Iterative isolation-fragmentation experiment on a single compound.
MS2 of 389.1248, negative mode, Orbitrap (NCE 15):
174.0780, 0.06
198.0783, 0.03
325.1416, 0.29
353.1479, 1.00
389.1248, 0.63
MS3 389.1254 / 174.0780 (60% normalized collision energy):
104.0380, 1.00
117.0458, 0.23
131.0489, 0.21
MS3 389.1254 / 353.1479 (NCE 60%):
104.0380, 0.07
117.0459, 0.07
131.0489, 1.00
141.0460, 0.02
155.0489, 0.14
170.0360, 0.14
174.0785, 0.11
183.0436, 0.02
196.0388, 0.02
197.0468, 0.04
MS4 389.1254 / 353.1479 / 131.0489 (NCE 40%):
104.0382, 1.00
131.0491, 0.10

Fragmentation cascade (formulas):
C16H18ClN8O2-, minus C8H10ClN3O2 gives C8H8N5-
C16H18ClN8O2-, minus ClH gives C16H17N8O2-, minus C9H12N5O2 gives C7H5N3-
{"adduct": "[M+Cl]-", "formula": "C16H18N8O2", "smiles": "Cn1nnnc1-c1cccc(NC(=O)c2cn(CC3(C)COC3)nn2)c1"}
